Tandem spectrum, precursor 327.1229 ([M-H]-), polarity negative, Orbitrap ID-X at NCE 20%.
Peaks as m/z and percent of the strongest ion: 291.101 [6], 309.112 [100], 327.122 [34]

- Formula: C19H20O5
- What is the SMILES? C1(=O)CC(C)CC2=C1C1C(=O)c3cccc(O)c3C(O)C1(O)CC2
- Identify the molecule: Panglimycin C
